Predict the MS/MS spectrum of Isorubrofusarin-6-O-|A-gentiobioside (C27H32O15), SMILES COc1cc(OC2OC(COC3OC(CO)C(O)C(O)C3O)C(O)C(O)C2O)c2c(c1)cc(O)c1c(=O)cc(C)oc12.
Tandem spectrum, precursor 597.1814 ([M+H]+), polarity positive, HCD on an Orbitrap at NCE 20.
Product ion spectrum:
273.076 100
435.128 81
145.049 2
